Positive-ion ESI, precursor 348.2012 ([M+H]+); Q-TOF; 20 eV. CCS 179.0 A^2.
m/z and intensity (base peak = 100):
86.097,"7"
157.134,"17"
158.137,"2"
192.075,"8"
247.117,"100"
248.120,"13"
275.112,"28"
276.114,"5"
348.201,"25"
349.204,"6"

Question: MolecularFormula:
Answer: C15H24F3N5O
Question: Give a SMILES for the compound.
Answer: CCN(CC)C(=O)C(C)NCc1nnc2n1CC(C(F)(F)F)CC2
